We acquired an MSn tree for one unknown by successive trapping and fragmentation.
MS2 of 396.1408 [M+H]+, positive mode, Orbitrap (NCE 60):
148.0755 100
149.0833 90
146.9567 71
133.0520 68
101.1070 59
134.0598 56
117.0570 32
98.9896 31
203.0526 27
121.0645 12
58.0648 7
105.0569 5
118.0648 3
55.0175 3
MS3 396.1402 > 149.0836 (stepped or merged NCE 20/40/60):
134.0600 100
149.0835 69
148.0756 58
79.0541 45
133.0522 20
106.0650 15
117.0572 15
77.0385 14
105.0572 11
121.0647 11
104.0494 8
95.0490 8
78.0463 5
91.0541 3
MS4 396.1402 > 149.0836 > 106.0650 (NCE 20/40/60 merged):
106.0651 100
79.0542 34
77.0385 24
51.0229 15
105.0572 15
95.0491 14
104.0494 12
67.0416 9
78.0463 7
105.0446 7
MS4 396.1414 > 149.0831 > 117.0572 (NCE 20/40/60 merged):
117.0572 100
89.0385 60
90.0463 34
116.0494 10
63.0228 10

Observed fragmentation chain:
C18H26N3O3S2+ -(C9H15N2O2S2)-> C9H11NO+ -(C2H3O)-> C7H8N+
C18H26N3O3S2+ -(C9H15N2O2S2)-> C9H11NO+ -(CH4O)-> C8H7N+
- Determine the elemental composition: C18H25N3O3S2
- In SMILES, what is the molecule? COc1ccc(C(CNS(=O)(=O)c2cccs2)N2CCN(C)CC2)cc1
